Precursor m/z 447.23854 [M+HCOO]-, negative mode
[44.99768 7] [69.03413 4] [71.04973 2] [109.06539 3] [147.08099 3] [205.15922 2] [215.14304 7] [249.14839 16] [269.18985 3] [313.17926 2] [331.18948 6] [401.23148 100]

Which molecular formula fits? C24H34O5. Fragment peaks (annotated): 401.23148 C24H33O5-, 331.18948 C20H27O4-, 249.14839 C15H21O3-, 215.14304 C15H19O-, 44.99768 CHO2-. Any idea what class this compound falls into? Lipids and lipid-like molecules > Steroids and steroid derivatives > Bile acids, alcohols and derivatives. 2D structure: C12CC(=O)CCC1(C)C1CC(=O)C3(C)C(C(C)CCC(=O)O)CCC3C1C(=O)C2. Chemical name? dehydrocholic acid. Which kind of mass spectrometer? Orbitrap ID-X. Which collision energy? stepped or merged NCE 15/20/60.
